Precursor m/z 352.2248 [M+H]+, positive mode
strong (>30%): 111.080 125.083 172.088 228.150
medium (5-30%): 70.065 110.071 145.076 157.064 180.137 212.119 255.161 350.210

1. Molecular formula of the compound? C19H25N7
2. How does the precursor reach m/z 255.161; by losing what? C4H7N3
3. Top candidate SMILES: c12cnn(-c3ccncc3)c1CC(C)(C)CN(Cc1n[nH]c(CC)n1)C2
4. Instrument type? Bruker timsTOF Pro 2
5. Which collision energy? 40 eV
6. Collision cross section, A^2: 189.0
